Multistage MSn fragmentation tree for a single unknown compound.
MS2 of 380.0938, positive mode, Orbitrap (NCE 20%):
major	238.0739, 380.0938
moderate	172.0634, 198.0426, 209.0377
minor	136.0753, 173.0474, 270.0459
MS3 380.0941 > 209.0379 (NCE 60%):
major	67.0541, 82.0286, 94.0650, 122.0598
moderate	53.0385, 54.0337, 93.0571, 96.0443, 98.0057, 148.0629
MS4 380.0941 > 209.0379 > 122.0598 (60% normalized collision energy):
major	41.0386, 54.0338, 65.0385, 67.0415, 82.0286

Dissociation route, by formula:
C16H19ClN5O2S+ -(C7H10ClN3)-> C9H9N2O2S+ -(C2HNOS)-> C7H8NO+
1. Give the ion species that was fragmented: [M+H]+
2. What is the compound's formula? C16H18ClN5O2S
3. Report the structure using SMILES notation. Cc1cnc2n(c1=O)C(CC(=O)N1CC(Cn3cc(Cl)cn3)C1)CS2
